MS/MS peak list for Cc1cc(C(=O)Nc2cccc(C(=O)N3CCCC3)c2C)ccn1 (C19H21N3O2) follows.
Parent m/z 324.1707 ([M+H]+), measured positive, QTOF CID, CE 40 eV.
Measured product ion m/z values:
Strong (above 30% of base peak): [120.045 [C7H6NO+]	225.103 [C14H13N2O+]	253.098 [C15H13N2O2+]]
Medium (5-30%): [92.050 [C6H6N+]	93.058 [C6H7N+]	98.061 [C5H8NO+]	160.040 [C9H6NO2+]	235.087 [C15H11N2O+]]
